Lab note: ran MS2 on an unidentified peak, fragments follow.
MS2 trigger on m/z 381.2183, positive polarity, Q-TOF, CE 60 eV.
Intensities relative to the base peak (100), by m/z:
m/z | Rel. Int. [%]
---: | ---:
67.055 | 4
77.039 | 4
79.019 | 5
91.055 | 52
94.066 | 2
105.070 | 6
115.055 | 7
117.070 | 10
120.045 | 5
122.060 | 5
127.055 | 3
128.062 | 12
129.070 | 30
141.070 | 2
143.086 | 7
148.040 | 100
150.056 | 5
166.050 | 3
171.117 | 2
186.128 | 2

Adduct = [M+H]+
Neutral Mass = 380.2100
Diagnostic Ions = 91.055 = benzyl/tropylium
Formula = C23H28N2O3
Smiles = CCOC(=O)c1[nH]c(C)c(C(=O)N2C3CCC2CC(c2ccccc2)C3)c1C
